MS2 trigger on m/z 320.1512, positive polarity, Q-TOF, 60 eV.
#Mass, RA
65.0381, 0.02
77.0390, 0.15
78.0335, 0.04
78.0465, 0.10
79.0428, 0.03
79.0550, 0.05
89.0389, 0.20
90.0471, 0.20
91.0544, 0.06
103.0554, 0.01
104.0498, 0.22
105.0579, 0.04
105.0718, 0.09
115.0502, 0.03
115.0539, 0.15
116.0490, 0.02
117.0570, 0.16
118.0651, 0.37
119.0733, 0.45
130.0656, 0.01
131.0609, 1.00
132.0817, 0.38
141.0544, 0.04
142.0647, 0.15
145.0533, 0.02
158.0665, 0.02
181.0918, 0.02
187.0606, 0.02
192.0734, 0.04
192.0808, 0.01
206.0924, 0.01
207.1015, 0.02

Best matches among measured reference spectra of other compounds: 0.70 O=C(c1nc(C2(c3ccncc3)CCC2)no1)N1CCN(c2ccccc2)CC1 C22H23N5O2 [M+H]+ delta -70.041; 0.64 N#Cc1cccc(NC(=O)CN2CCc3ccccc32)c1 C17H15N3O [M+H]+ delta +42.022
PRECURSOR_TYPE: [M+H]+
Possible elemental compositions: C18H17N5O (+1.9 ppm), C10H21N7O3S (+4.0 ppm), C15H21N5OS (-8.6 ppm); 34 CHNOPSFCl formulas within 10 ppm
Molecular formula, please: C18H17N5O
Annotate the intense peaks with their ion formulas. 132.0817 C9H10N+, 119.0733 C8H9N+, 118.0651 C8H8N+, 104.0498 C7H6N+, 90.0471 C7H6+
Ring/double-bond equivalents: 13
Can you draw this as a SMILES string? Cc1cccc2c1N(C(=O)Cc1ccc(-n3cnnn3)cc1)CC2
